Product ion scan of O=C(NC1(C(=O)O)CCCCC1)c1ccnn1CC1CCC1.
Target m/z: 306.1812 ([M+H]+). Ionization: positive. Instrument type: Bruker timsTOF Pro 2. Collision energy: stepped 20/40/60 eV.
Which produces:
mz	norm. int.
306.1819	16
238.1197	4
192.1149	100
112.0512	3
98.0971	26
95.0243	40
81.0704	2
